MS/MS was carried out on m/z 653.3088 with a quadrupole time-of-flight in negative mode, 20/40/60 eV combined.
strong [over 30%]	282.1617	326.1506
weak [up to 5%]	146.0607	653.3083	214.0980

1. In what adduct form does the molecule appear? [2M-H]-
2. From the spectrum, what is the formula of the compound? C18H21N3O3
3. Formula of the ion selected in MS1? C36H41N6O6-
4. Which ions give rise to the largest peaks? 326.1506 C18H20N3O3-, 282.1617 C17H20N3O-
5. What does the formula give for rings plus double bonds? 10
6. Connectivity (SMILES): CC(C(=O)O)c1cccc(NC(=O)c2ccnn2C2CCCC2)c1
7. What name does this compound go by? 2-[3-(1-cyclopentyl-1H-pyrazole-5-amido)phenyl]propanoic acid
